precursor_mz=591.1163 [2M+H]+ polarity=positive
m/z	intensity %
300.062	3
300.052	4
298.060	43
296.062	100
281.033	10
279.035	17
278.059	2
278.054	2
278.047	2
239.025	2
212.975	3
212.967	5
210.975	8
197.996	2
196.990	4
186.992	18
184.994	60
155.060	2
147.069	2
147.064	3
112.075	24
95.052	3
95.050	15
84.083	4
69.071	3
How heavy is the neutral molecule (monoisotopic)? 295.0546
What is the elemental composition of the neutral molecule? C13H14ClN3OS
Proposed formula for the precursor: C26H29Cl2N6O2S2+
Which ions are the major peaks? 296.062 C13H15ClN3OS+; 279.035 C13H12ClN2OS+; 112.075 C6H10NO+
Best-matching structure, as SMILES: O=C1CCCC(CNc2nc3cc(Cl)ccc3s2)N1
Instrument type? Bruker timsTOF Pro 2
Energy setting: 60 eV
CCS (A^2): 219.7
